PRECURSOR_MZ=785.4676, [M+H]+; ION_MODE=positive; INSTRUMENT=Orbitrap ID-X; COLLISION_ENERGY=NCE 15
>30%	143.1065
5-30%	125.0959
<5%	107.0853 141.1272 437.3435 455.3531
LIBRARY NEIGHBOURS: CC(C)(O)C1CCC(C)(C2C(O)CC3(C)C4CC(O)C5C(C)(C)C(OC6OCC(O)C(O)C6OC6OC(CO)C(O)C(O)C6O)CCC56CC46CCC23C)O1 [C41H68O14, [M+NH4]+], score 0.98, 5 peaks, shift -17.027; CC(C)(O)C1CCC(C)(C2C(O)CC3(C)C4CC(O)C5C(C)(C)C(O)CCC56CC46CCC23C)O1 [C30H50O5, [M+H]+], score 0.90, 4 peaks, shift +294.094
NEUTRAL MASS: 784.4609
FORMULA: C41H68O14
PRECURSOR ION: C41H69O14+
CLASS: Steroidal glycosides
SMILES: CC(C)(O)C1CCC(C)(C2C(O)CC3(C)C4CC(OC5OC(CO)C(O)C(O)C5O)C5C(C)(C)C(OC6OCC(O)C(O)C6O)CCC56CC46CCC23C)O1
NAME: Astragaloside IV
